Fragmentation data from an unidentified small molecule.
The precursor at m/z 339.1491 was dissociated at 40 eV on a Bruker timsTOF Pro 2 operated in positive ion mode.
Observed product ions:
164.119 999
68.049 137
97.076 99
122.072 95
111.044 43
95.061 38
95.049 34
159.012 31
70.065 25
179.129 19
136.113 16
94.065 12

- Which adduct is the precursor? [M+H]+
- Precursor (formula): C15H23N4O3S+
- What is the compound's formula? C15H22N4O3S
- Annotation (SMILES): Cc1cc(S(=O)(=O)NC2CCCn3nc(C(C)C)nc32)c(C)o1
